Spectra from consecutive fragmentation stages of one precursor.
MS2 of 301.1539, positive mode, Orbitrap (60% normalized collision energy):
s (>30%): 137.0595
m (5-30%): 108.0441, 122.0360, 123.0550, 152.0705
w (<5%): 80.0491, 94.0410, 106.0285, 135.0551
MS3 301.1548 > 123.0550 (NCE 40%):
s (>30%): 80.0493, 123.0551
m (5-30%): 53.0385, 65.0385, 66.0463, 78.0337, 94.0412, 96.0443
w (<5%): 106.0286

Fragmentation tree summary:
C17H21N2O3+ -(C11H14O2)-> C6H7N2O+
ADDUCT	[M+H]+
FORMULA	C17H20N2O3
SMILES	CCCOc1ccc(CNC(=O)c2cccnc2)cc1OC
